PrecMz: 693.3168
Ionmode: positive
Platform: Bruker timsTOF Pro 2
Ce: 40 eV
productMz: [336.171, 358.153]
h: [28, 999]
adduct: [2M+Na]+
neutral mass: 335.1634
formula: C20H21N3O2
fragments: 358.153 C20H21N3NaO2+
